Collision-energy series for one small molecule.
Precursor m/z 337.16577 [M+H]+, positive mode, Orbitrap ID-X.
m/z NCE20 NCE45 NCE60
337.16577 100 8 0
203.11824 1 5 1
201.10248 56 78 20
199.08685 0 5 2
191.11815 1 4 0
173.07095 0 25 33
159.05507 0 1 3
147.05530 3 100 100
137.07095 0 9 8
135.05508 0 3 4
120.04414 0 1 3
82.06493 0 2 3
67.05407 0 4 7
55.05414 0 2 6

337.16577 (C19H21N4O2+) dominates at low energy and 147.05530 (C8H7N2O+) at high energy.
- Fragment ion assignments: 201.10248 C12H13N2O+, 173.07095 C10H9N2O+, 147.05530 C8H7N2O+
- Which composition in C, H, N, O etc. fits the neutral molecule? C19H20N4O2
- Compound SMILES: c1ccc2oc(N3CCC(COc4ccc(C5CC5)nn4)C3)nc2c1
